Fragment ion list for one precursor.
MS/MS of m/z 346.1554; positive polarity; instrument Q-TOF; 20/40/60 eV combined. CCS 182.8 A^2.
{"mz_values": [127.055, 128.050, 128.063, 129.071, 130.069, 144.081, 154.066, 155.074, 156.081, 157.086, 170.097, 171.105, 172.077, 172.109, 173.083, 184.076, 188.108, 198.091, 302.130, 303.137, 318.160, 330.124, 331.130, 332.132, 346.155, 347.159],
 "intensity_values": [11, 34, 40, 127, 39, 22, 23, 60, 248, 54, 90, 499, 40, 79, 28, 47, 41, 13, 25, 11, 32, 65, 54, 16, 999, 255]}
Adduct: [M+H]+
Neutral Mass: 345.1477
Formula: C21H19N3O2
Smiles: c1cccc2nc(C(C)C)cc(C(=O)Nc3ccc4oc(C)nc4c3)c12
